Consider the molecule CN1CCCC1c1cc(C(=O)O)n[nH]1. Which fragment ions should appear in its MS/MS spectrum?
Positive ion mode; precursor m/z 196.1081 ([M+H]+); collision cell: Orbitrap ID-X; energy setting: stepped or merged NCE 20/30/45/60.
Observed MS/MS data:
pk 44.0493 53; pk 65.0382 222; pk 84.0805 305; pk 91.0539 211; pk 147.0552 350; pk 165.0658 409; pk 178.0975 177; pk 196.1079 1000
